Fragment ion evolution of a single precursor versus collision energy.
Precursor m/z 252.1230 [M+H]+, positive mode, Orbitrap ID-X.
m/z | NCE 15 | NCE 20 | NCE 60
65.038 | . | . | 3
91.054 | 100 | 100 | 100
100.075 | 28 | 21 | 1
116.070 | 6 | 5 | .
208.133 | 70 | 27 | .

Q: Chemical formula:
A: C13H17NO4
Q: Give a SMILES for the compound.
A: O=C(OCc1ccccc1)N1CC(O)CC1CO
